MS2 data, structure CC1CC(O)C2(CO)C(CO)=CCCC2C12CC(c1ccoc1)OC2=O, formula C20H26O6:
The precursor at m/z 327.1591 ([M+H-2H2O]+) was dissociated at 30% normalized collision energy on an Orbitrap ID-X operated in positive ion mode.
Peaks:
[81.0333, 0.39]
[95.0489, 1.00]
[147.0804, 0.46]
[171.1169, 0.50]
[253.1586, 0.47]
[263.1432, 0.41]
[281.1544, 0.91]
[327.1593, 0.45]
